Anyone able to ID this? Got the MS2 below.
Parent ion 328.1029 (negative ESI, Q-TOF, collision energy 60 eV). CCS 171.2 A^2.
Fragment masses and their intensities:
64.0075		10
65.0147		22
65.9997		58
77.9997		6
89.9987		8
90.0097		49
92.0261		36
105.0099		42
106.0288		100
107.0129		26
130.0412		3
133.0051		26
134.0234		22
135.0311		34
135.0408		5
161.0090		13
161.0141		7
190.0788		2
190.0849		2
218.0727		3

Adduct [M-H]- -> M = 328.1029 + 1.0073 = 329.1102 Da
Exam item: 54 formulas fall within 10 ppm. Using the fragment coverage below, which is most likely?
C13H14F3N5O2 +0.7 ppm, 100%
C11H19N7OS2 +2.8 ppm, 99%
C10H16ClN9O2 -4.2 ppm, 100%
C13H17F2N5OS -6.1 ppm, 100%
C15H15N5O4 -6.8 ppm, 98%
Fragment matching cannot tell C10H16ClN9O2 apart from C13H14F3N5O2; the correct formula is C13H14F3N5O2 (+0.7 ppm, RDBE 8).
Key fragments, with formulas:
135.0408 C6H6F3-, loss of C7H7N5O2
135.0311 C5H3N4O-, loss of C8H10F3NO
134.0234 C5H3F3N-, loss of C8H10N4O2
Output: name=3-[2-methyl-5-(trifluoromethyl)piperidine-1-carbonyl]-1H,6H,7H-pyrazolo[4,3-d]pyrimidin-7-one; formula=C13H14F3N5O2; smiles=CC1CCC(C(F)(F)F)CN1C(=O)c1n[nH]c2c(=O)[nH]cnc12
